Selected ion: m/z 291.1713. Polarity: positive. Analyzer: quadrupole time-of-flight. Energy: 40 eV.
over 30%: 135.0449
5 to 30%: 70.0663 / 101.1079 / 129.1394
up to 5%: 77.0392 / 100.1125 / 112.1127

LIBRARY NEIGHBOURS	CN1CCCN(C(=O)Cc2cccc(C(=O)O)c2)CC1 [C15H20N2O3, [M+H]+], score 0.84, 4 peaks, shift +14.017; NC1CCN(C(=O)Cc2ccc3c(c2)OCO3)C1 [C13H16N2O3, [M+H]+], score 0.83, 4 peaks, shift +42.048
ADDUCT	[M+H]+
CANDIDATE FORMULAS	C16H22N2O3 (+3.4 ppm), C14H19FN6 (-5.2 ppm), C11H22F4N2O2 (+7.9 ppm), C13H26N2O3S (-8.2 ppm); 16 CHNOPSFCl formulas within 10 ppm
FORMULA	C16H22N2O3
PRECURSOR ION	C16H23N2O3+
FRAGMENTS	135.0449 C8H7O2+, 129.1394 C7H17N2+, 101.1079 C5H13N2+, 77.0392 C6H5+, 70.0663 C4H8N+
RDBE	7
GROUPS	amide; secondary amine; benzene ring; pyrrolidine
SMILES	CCCN(C(=O)Cc1ccc2c(c1)OCO2)C1CCNC1
